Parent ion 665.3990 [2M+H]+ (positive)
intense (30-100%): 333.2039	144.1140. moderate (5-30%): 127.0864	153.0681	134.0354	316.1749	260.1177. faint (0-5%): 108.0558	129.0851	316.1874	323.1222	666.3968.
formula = C16H24N6O2
smiles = CC(C)(C)n1cc(C#N)cc1NC(=O)NC1CCN(C(N)=O)CC1
instrument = Bruker timsTOF Pro 2
collision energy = stepped 20/40/60 eV
ccs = 252.8
